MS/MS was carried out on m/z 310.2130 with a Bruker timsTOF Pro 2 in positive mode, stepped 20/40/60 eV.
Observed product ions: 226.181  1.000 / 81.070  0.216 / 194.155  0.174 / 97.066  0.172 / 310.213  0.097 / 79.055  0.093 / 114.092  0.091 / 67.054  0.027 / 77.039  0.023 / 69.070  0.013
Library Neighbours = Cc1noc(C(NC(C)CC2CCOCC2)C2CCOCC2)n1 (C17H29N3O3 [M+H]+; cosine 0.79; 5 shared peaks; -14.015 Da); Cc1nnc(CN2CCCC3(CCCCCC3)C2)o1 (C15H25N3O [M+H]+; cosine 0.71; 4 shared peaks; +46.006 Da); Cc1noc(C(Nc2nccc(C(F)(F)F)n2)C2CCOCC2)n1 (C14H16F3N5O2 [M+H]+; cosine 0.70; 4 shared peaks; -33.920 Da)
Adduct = [M+H]+
Neutral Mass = 309.2052
Formula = C16H27N3O3
Fragments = 226.181 C13H24NO2+; 194.155 C12H20NO+; 97.066 C6H9O+; 81.070 C6H9+; 79.055 C6H7+
Rdbe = 5
Smiles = COC1CCC(NC(c2nc(C)no2)C2CCOCC2)CC1
Name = 4-methoxy-N-[(3-methyl-1,2,4-oxadiazol-5-yl)(oxan-4-yl)methyl]cyclohexan-1-amine
